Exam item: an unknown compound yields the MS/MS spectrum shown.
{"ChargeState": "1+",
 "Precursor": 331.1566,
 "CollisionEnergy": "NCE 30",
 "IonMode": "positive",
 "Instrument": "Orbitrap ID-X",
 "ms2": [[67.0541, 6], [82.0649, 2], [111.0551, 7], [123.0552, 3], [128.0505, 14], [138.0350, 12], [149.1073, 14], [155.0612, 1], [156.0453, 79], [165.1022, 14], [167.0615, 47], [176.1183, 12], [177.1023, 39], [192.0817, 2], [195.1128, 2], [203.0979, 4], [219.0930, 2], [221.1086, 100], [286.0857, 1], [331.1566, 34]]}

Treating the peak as [M+H]+ leaves a neutral of 331.1566 - 1.0073 = 330.1493 Da.
Filtering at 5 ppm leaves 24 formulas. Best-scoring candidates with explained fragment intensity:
C17H19FN4O2 +0.4 ppm, 100%
C18H23N2O2P -1.2 ppm, 93%
C14H20F2N4O3 -3.1 ppm, 98%
C15H24FN2O3P -4.6 ppm, 94%
On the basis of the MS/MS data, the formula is C17H19FN4O2 (+0.4 ppm; 10 rings and double bonds).
Annotated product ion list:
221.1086 C12H14FN2O+, loss of C5H6N2O
177.1023 C10H13N2O+, loss of C7H7FN2O
176.1183 C10H14N3+, loss of C7H6FNO2
167.0615 C8H8FN2O+, loss of C9H12N2O
165.1022 C9H13N2O+, loss of C8H7FN2O
149.1073 C9H13N2+, loss of C8H7FN2O2
138.0350 C7H5FNO+, loss of C10H15N3O
Fragment-to-structure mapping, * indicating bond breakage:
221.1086 *CC1CCN(C(=O)c2cc(C)c(F)cn2)C1
177.1023 *CCC(C*)COc1ccc(C)nn1
138.0350 *C(=O)c1cc(C)c(F)cn1
It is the C17H19FN4O2 compound drawn as Cc1ccc(OCC2CCN(C(=O)c3cc(C)c(F)cn3)C2)nn1.
